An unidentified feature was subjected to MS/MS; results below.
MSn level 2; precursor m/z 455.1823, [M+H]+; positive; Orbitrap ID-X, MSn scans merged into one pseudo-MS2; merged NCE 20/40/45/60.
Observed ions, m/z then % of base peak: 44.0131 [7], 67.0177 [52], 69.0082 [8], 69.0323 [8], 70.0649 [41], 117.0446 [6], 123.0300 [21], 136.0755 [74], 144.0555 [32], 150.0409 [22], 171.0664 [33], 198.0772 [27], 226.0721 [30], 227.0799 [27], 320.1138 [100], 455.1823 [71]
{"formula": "C25H22N6O3", "groups": "amide, benzene ring, pyrrolidine, imidazole, pyrimidine, alkyne", "smiles": "CC#CC(=O)N1CCC(n2c(=O)n(-c3ccc(Oc4ccccc4)cc3)c3c(N)ncnc32)C1", "name": "Tirabrutinib"}
